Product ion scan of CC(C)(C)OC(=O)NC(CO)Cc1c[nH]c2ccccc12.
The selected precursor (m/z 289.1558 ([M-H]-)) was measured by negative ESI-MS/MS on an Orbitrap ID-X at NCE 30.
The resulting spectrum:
41.9981 <100>; 86.0243 <3>; 116.0503 <5>; 128.0503 <5>; 171.0927 <4>; 172.0404 <13>; 215.0828 <58>
